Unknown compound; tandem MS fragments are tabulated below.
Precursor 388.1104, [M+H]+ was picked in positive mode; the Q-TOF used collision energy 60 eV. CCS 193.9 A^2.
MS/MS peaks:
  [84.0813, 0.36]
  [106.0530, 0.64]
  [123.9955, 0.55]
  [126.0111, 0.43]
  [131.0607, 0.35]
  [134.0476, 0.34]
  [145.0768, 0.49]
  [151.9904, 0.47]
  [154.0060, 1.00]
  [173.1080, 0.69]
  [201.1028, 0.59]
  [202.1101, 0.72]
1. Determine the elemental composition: C16H22ClN3O4S
2. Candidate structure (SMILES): COC1CN(S(=O)(=O)Nc2ccc(C(=O)N3CCCCC3)c(Cl)c2)C1
